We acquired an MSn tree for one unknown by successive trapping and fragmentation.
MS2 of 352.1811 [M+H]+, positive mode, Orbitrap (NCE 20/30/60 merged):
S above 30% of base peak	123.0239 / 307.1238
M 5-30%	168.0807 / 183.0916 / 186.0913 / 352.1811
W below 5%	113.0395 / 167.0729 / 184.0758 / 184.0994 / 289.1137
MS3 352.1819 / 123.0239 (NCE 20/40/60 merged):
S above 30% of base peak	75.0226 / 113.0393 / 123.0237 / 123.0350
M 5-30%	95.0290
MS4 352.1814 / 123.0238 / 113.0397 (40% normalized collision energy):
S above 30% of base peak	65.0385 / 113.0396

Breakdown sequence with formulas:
C21H23FN3O+, minus C14H19N3 gives C7H4FO+
1. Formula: C21H22FN3O
2. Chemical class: Organoheterocyclic compounds > Indoles and derivatives > Carbazoles
3. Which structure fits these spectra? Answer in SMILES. CN(C)C1CCc2[nH]c3ccc(NC(=O)c4ccc(F)cc4)cc3c2C1
